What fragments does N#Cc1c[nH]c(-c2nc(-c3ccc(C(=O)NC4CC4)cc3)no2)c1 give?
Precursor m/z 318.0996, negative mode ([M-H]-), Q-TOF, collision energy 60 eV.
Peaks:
65.0148 2, 77.0147 5, 89.0149 16 "C5HN2-", 116.0265 100 "C6H2N3-", 117.0450 8 "C7H5N2-", 132.0201 5 "C6H2N3O-", 234.0548 3
